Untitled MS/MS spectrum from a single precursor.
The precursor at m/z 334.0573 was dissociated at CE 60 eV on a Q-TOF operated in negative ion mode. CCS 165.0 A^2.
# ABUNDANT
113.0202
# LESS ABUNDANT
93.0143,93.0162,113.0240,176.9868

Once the [M+HCOO]- adduct is accounted for, M = 334.0573 - 44.9982 = 289.0591 Da.
Accurate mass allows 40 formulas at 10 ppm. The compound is C12H13F2NO3S (+2.3 ppm, 6 rings plus double bonds).
Candidate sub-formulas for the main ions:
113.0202 C6H3F2-, loss of C7H11NO5S
93.0143 C6H2F-, loss of C7H12FNO5S
Fragments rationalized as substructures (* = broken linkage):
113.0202 *c1ccc(F)c(F)c1
Taken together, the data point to N-[2-(3,4-difluorobenzenesulfonyl)ethyl]cyclopropanecarboxamide (C12H13F2NO3S; O=C(NCCS(=O)(=O)c1ccc(F)c(F)c1)C1CC1).
